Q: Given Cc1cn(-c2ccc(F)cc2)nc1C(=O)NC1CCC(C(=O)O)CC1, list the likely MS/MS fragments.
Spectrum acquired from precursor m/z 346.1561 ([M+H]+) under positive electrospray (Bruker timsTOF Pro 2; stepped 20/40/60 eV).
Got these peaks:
81.0705  28 <C6H9+>, 95.0297  34 <C6H4F+>, 122.0409  39, 135.0484  30, 146.0407  64 <C9H5FN+>, 148.0565  44, 160.0442  21 <C9H5FN2+>, 203.0624  1000 <C11H8FN2O+>, 220.0892  102 <C11H11FN3O+>, 346.1569  153 <C18H21FN3O3+>
